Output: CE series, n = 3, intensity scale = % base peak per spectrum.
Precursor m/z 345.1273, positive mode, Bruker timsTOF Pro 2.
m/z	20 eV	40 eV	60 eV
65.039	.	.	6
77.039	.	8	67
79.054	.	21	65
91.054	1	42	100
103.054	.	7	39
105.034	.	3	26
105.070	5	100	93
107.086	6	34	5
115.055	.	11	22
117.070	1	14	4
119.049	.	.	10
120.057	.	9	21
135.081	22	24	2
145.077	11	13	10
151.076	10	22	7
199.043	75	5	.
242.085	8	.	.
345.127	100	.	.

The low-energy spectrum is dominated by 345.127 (C18H21N2O3S+), the high-energy spectrum by 91.054 (C7H7+).
Selected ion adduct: [M+H]+
Peak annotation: 199.043 C9H11O3S+; 145.077 C9H9N2+; 135.081 C9H11O+; 120.057 C8H8O+; 119.049 C8H7O+; 117.070 C9H9+; 115.055 C9H7+; 107.086 C8H11+
Determine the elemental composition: C18H20N2O3S
Identify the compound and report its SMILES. c1cc(S(=O)(=O)N2CCN=C2c2ccccc2)c(C)c(C)c1OC
